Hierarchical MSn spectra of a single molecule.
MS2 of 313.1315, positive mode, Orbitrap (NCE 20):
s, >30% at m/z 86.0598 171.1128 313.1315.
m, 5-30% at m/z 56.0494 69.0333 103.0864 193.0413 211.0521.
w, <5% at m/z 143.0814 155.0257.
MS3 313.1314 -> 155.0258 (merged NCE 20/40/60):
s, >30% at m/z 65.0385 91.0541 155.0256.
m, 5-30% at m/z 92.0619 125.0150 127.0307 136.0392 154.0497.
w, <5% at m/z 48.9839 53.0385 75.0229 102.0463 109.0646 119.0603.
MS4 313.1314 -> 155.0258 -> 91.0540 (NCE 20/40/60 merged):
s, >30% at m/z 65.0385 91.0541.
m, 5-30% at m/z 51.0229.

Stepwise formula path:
C15H22ClN2O3+ -(C7H14N2O2)-> C8H8ClO+ -(CHClO)-> C7H7+
Ion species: [M+H]+
Predicted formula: C15H21ClN2O3
Give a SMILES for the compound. N1(NC(=O)CCCOc2ccc(Cl)cc2C)CCOCC1
